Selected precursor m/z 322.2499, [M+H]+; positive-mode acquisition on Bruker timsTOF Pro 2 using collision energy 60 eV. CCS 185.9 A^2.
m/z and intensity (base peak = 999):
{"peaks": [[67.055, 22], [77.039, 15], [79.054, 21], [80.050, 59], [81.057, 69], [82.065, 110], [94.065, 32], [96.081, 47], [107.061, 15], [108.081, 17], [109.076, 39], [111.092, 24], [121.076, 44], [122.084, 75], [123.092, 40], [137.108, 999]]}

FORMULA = C18H31N3O2
SMILES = COCC1(CNC(=O)C(C)c2c(C)nn(C)c2C)CCCCC1
